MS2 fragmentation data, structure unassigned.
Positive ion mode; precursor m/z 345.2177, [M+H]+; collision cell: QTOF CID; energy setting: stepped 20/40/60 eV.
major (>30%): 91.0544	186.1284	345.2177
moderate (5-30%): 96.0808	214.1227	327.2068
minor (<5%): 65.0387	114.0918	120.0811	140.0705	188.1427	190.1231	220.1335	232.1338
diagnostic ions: 91.0544 = benzyl/tropylium
formula: C20H28N2O3
groups: amide; alcohol; tertiary amine; benzene ring; piperidine; morpholine
smiles: O=C(CC1(O)CCCN(Cc2ccccc2)C1)N1CCOCC12CC2
